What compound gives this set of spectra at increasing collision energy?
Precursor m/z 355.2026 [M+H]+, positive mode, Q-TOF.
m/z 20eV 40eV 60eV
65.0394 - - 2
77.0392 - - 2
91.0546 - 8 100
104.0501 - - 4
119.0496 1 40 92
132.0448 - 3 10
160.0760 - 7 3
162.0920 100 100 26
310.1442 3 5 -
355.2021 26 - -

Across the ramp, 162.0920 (C10H12NO+) is the base peak at the low end and 91.0546 (C7H7+) at the high end.
Proposed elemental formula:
C21H26N2O3
Structure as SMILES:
COc1cccc(C2CN(C(=O)c3ccccc3CN(C)C)CCO2)c1
